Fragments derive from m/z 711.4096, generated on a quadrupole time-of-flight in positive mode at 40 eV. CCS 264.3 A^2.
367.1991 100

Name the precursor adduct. [2M+Na]+
Molecular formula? C20H28N2O3
